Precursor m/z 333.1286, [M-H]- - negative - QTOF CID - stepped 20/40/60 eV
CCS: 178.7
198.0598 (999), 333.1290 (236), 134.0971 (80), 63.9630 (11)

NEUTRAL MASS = 334.1351
CANDIDATE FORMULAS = C17H22N2O3S (+2.3 ppm), C14H20F2N2O5 (+5.5 ppm), C12H22F4N2O2S (+6.2 ppm); 64 CHNOPSFCl formulas within 10 ppm
FORMULA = C17H22N2O3S
FRAGMENTS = 198.0598 C9H12NO2S-, 134.0971 C9H12N-
SMILES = Cc1ccc(S(=O)(=O)NC(CO)c2ccccc2)cc1N(C)C
